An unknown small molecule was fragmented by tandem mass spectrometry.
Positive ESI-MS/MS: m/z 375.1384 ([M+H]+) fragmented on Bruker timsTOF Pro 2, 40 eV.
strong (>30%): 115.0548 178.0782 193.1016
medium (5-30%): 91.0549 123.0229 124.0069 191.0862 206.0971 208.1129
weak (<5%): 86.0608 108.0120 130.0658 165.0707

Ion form [M+H]+; neutral M computed as 375.1384 - 1.0073 = 374.1311.
Mass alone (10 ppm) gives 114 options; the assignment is C19H22N2O4S, error +2.9 ppm, RDBE 10.
Interpretation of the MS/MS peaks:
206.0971 C15H12N+, loss of C4H11NO4S
193.1016 C15H13+, loss of C4H10N2O4S
178.0782 C14H10+, loss of C5H13N2O4S
115.0548 C9H7+, loss of C10H16N2O4S
91.0549 C7H7+, loss of C12H16N2O4S; benzyl/tropylium
Verdict: CN(CCC(=O)O)S(=O)(=O)N1Cc2ccccc2CC1c1ccccc1 (formula C19H22N2O4S).
